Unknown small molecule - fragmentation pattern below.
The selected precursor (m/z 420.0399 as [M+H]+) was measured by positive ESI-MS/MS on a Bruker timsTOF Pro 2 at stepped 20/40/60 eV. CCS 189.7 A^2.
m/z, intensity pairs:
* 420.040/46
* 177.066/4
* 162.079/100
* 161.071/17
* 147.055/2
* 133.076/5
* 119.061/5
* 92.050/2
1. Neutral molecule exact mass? 419.0318
2. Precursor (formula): C16H14ClF3N3O3S+
3. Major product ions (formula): 161.071 C9H9N2O+, 133.076 C8H9N2+, 119.061 C7H7N2+
4. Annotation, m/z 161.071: C9H9N2O+
5. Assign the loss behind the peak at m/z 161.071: C7H5ClF3NO2S
6. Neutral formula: C16H13ClF3N3O3S
7. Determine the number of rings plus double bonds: 10
8. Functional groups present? aniline nitrogen; sulfonamide; benzene ring; imidazole; trifluoromethyl; aryl chloride
9. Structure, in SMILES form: c1(=O)n(C)c2ccc(S(=O)(=O)Nc3cc(C(F)(F)F)ccc3Cl)cc2n1C
